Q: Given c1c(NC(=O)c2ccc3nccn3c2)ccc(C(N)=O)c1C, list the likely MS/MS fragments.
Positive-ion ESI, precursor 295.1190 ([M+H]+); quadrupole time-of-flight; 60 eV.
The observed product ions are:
m/e | 117.045 | 118.053 | 78.034 | 145.040 | 90.034 | 92.037 | 91.042 | 91.030 | 77.039 | 106.065 | 107.061 | 91.055
norm. int. | 1000 | 711 | 222 | 114 | 99 | 95 | 51 | 51 | 36 | 32 | 24 | 23
